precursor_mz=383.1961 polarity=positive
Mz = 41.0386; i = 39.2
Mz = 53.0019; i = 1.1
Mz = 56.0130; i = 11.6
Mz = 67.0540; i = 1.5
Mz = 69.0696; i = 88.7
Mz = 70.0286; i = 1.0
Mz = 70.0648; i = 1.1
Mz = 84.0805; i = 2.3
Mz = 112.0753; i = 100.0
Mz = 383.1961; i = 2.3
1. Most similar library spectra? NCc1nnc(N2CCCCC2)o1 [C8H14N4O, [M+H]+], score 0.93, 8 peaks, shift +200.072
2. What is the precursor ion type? [M+H]+
3. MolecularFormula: C22H26N2O4
4. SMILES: O=C(Oc1cccc2c(OC(=O)N3CCCCC3)cccc12)N1CCCCC1
5. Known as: 5-[(piperidin-1-ylcarbonyl)oxy]-1-naphthyl piperidine-1-carboxylate
6. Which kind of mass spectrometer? Orbitrap ID-X, MSn scans merged into one pseudo-MS2
7. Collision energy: merged NCE 20/30/40/60
